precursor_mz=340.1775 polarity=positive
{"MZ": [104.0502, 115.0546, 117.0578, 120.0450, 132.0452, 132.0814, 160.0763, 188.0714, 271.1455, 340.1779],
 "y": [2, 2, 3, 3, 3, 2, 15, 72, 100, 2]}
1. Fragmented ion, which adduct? [M+H]+
2. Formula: C18H21N5O2
3. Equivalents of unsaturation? 11
4. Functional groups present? amide; lactam; benzene ring; pyrrolidine
5. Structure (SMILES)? O=C1CCCN1c1ccc(C(=O)N2CCCC2Cn2ccnn2)cc1
6. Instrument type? Bruker timsTOF Pro 2
7. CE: 20/40/60 eV combined
8. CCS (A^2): 174.4
